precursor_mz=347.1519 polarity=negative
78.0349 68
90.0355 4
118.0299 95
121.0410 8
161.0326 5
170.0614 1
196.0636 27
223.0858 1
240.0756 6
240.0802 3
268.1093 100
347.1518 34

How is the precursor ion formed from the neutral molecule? [M-H]-. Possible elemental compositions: C15H23F3N4S (-1.1 ppm), C13H26F2O8 (-1.1 ppm), C20H20N4O2 (+1.6 ppm), C13H17FN10O (+6.0 ppm), C13H25N4O5P (+8.4 ppm); 63 CHNOPSFCl formulas within 10 ppm. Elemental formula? C20H20N4O2. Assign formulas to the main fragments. 268.1093 C15H14N3O2-, 240.0756 C13H10N3O2-, 196.0636 C12H8N2O-, 121.0410 C6H5N2O-, 118.0299 C7H4NO-, 90.0355 C6H4N-, 78.0349 C5H4N-. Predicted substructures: amide; benzene ring; pyridine. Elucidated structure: Cc1ccc(CNC(=O)c2cccc(NC(=O)c3cccnc3)c2)n1C. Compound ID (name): N-(3-{[(1,5-dimethyl-1H-pyrrol-2-yl)methyl]carbamoyl}phenyl)pyridine-3-carboxamide. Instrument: Bruker timsTOF Pro 2. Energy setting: 40 eV. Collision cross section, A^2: 189.9.
